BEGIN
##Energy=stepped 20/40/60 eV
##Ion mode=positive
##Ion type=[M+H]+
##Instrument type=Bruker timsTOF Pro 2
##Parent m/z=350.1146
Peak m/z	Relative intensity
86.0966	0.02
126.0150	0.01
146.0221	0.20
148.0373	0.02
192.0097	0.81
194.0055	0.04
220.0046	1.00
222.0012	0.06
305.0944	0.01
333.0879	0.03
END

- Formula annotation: C14H18F3N3O2S
- Ring/double-bond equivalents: 6
- What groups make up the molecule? amide; thioether; pyridine; trifluoromethyl
- 2D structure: FC(F)(F)c1ccc(SCC(=O)NC(C(N)=O)C(C)(C)C)nc1
- Title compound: 3,3-dimethyl-2-(2-{[5-(trifluoromethyl)pyridin-2-yl]sulfanyl}acetamido)butanamide
